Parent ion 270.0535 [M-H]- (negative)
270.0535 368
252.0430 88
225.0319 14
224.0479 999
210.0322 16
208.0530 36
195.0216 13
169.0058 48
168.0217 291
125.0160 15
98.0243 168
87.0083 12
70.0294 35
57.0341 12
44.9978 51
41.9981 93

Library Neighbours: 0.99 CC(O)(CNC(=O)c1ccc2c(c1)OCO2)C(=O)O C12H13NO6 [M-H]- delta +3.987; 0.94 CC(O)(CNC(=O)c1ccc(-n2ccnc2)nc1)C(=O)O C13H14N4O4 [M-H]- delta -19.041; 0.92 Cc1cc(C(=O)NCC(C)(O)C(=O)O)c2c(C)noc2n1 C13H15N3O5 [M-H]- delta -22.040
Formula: C12H14ClNO4
Fragments: 252.0430 C12H11ClNO3-, 224.0479 C11H11ClNO2-, 208.0530 C11H11ClNO-, 168.0217 C8H7ClNO-, 98.0243 C4H4NO2-, 70.0294 C3H4NO-, 44.9978 CHO2-, 41.9981 CNO-
Smiles: Cc1ccc(C(=O)NCC(C)(O)C(=O)O)cc1Cl
Instrument: Orbitrap ID-X
Collision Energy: NCE 30
